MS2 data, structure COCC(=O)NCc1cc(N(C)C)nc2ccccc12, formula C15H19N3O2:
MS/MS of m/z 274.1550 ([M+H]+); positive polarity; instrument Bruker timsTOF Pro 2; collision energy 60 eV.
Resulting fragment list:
115.0549 / 60%; 130.0661 / 82%; 142.0661 / 56%; 143.0735 / 69%; 157.0844 / 100%; 171.0918 / 47%; 186.1137 / 54%
Collision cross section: 165.9
